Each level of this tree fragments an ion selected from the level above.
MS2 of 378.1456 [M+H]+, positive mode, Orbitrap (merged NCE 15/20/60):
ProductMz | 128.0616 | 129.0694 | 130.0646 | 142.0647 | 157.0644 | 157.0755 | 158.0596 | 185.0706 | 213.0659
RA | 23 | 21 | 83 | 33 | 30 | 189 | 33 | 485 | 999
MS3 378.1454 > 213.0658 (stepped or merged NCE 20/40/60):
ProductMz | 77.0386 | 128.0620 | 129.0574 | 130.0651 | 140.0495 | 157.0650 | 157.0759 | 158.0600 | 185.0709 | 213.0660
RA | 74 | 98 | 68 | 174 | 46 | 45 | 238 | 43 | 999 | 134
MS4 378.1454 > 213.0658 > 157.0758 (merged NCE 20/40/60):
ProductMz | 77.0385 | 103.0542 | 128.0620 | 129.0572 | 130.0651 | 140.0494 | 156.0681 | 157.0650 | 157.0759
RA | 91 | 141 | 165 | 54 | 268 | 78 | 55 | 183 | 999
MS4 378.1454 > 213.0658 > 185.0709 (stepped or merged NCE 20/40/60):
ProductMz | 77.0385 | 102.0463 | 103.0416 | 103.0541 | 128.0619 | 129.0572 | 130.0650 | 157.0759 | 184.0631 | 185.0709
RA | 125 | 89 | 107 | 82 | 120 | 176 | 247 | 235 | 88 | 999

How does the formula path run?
C21H20N3O4+ -(C9H11NO2)-> C12H9N2O2+ -(C2O2)-> C10H9N2+
C21H20N3O4+ -(C9H11NO2)-> C12H9N2O2+ -(CO)-> C11H9N2O+
FORMULA	C21H19N3O4
SMILES	O=C(Cn1nc(-c2ccccc2)ccc1=O)NC(Cc1ccccc1)C(=O)O
